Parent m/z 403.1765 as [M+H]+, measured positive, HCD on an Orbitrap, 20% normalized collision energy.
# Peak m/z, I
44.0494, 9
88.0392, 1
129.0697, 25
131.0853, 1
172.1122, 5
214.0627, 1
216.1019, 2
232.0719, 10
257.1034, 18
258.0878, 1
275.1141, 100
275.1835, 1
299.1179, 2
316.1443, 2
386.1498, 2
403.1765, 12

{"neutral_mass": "402.1692", "formula": "C23H22N4O3", "smiles": "NC(=O)c1cc(C(=O)N2CCOC3(CCc4ccccc43)C2)nn1-c1ccccc1"}
